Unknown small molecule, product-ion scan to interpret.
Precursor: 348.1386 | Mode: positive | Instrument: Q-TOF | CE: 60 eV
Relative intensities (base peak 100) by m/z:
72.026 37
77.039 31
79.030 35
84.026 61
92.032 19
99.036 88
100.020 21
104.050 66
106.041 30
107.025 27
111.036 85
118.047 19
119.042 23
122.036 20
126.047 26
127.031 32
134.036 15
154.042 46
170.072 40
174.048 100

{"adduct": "[M+H]+", "neutral_mass": "347.1306", "precursor_ion": "C15H16F2N7O+", "formula": "C15H15F2N7O", "rdbe": "11", "groups": "amide; benzene ring; pyrazole", "smiles": "CC(C(=O)Nc1cnn(CC(F)F)c1)n1nnc(-c2ccccc2)n1"}
